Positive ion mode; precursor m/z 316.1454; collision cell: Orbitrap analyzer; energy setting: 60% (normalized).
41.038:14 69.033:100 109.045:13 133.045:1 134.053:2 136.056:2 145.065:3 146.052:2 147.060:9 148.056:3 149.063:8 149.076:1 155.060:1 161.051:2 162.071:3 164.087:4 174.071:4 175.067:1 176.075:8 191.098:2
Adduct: [M+H]+
Formula: C17H18FN3O2
Smiles: Cc1ccc(F)cc1C1(c2noc(CNC(=O)C3CC3)n2)CC1
